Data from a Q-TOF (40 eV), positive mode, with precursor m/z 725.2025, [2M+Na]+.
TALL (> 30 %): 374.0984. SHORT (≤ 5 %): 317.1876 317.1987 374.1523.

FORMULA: C16H21N3O2S2
